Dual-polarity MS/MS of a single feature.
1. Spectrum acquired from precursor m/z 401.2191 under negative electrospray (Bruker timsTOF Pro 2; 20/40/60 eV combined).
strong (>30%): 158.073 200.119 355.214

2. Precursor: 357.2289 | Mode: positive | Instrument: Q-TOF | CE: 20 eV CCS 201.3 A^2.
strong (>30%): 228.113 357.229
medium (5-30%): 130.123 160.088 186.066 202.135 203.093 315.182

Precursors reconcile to 356.2209 from 401.2191 as [M+HCOO]-, 356.2216 from 357.2289 as [M+H]+.
FORMULA: C20H28N4O2
FRAGMENTS: from the [M+HCOO]- precursor, 355.214 C20H27N4O2-, 200.119 C12H14N3-, 158.073 C9H8N3-
NAME: 3-[3-phenyl-1-(propan-2-yl)-1H-pyrazol-5-yl]-1-[(1s,4s)-4-(hydroxymethyl)cyclohexyl]urea
SMILES: CC(C)n1nc(-c2ccccc2)cc1NC(=O)NC1CCC(CO)CC1
